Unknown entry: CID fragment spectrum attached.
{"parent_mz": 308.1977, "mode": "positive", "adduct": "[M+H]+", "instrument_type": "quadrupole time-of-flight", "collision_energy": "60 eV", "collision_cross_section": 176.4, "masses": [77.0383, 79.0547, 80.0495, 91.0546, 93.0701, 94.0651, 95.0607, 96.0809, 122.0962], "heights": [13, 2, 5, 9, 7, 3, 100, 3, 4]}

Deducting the [M+H]+ adduct from the precursor gives 308.1977 - 1.0073 = 307.1904 Da.
Elemental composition C16H25N3O3 (+2.7 ppm, RDBE 6), picked from 14 formulas within 10 ppm.
Breaking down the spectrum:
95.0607 C5H7N2+, loss of C11H19NO3
93.0701 C7H9+, loss of C9H17N3O3
91.0546 C7H7+, loss of C9H19N3O3
80.0495 C5H6N+, loss of C11H20N2O3
77.0383 C6H5+, loss of C10H21N3O3
Portions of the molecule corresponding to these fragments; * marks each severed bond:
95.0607 *Cc1cc(C)[nH]n1
Top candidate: 1-{1-ethoxy-3-hydroxy-7-azaspiro[3.5]nonan-7-yl}-2-(5-methyl-1H-pyrazol-3-yl)ethan-1-one, C16H25N3O3, SMILES CCOC1CC(O)C12CCN(C(=O)Cc1cc(C)[nH]n1)CC2
